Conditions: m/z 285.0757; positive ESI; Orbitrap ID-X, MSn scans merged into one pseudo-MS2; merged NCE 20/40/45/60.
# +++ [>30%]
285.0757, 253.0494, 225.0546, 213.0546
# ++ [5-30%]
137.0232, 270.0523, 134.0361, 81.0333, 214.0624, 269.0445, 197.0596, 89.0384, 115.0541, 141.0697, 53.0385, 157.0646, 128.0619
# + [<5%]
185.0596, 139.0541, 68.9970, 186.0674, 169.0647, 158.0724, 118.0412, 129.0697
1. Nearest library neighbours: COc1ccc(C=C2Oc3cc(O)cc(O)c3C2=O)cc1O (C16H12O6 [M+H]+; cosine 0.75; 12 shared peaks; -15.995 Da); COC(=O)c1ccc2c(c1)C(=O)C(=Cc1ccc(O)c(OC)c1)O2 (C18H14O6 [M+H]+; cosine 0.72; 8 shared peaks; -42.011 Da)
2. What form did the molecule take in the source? [M+H]+
3. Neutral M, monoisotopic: 284.0685
4. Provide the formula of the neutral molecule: C16H12O5
5. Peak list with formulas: 270.0523 C15H10O5+, 253.0494 C15H9O4+, 225.0546 C14H9O3+, 134.0361 C8H6O2+, 81.0333 C5H5O+
6. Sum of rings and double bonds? 11
7. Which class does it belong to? Phenylpropanoids and polyketides > Isoflavonoids
8. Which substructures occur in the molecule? phenol, methoxy, benzene ring
9. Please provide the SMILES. COc1cc(-c2coc3cc(O)ccc3c2=O)ccc1O
10. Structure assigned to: 3'-Methoxydaidzein
11. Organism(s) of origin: Dalbergia odorifera, Tephrosia purpurea, Tephrosia pumila and others
